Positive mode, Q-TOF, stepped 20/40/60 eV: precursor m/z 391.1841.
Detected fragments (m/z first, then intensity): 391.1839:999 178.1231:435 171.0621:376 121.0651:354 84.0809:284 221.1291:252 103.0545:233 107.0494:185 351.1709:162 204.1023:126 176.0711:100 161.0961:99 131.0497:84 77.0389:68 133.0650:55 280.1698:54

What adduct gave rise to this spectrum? [M+H]+. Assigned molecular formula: C21H24F2N2O3. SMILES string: CC(NC(=O)N1CCC(c2ccc(O)cc2)CC1)c1cccc(OC(F)F)c1. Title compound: N-{1-[3-(difluoromethoxy)phenyl]ethyl}-4-(4-hydroxyphenyl)piperidine-1-carboxamide.
